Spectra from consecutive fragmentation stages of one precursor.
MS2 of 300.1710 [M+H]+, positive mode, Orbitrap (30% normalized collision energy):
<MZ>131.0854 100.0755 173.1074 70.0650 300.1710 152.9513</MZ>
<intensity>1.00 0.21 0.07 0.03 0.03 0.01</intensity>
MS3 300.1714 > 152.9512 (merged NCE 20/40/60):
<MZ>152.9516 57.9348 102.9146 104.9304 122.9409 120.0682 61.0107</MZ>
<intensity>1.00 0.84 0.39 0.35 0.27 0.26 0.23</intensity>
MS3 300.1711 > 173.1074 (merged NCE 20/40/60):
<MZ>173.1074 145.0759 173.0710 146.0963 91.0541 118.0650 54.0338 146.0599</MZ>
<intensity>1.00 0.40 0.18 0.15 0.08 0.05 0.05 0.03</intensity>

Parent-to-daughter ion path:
C17H22N3O2+ -(C6H9NO2)-> C11H13N2+
Question: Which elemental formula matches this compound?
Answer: C17H21N3O2
Question: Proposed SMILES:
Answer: CN1CCOC(c2nc(Cc3ccc4c(c3)CCC4)no2)C1
